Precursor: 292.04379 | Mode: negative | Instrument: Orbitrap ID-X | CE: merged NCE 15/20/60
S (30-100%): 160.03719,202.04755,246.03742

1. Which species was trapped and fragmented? [M+HCOO]-
2. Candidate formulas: C10H8F3NO3 (-0.2 ppm), C8H10F5NS (+0.7 ppm), C6H7F2N7S (+1.7 ppm), C7H15ClFNO3S (+4.3 ppm); 14 CHNOPSFCl formulas within 5 ppm
3. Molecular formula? C10H8F3NO3
4. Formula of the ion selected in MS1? C11H9F3NO5-
5. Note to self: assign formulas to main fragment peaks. 246.03742 C10H7F3NO3-, 202.04755 C9H7F3NO-, 160.03719 C7H5F3N-
6. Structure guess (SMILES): OC(=O)c1cc(NC(C)=O)cc(C(F)(F)F)c1
7. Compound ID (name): 3-acetamido-5-(trifluoromethyl)benzoic acid
